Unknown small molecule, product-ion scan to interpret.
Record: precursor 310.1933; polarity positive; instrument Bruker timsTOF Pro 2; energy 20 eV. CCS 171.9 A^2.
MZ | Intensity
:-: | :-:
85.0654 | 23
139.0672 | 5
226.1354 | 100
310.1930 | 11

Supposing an [M+H]+ ion, M works out to 310.1933 - 1.0073 = 309.1860 Da.
Elemental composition C16H24FN3O2 (+2.5 ppm, RDBE 6), picked from 14 formulas within 10 ppm.
So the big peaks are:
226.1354 C11H17FN3O+, loss of C5H8O
139.0672 C7H8FN2+, loss of C9H17NO2
85.0654 C5H9O+, loss of C11H16FN3O
Possible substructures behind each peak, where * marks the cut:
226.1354 *OCCN1CCN(c2ccc(F)cn2)CC1
85.0654 *C1CCCCO1
Assigned: 1-(5-fluoropyridin-2-yl)-4-[2-(oxan-2-yloxy)ethyl]piperazine / C16H24FN3O2 / Fc1ccc(N2CCN(CCOC3CCCCO3)CC2)nc1
The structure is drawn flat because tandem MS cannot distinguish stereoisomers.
